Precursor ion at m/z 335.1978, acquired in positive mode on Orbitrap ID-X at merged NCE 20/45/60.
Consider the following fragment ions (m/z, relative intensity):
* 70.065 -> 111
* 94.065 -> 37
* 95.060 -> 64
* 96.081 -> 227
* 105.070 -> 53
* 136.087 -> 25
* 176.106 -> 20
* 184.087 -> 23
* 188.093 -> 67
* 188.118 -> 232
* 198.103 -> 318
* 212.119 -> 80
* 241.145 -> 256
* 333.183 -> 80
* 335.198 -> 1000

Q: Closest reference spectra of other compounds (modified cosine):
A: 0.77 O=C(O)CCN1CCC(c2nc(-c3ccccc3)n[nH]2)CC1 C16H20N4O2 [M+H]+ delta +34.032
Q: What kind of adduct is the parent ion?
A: [M+H]+
Q: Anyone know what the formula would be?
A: C19H22N6
Q: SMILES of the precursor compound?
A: Cc1ccnc(CN2CCC(c3nc(-c4ccccc4)n[nH]3)CC2)n1
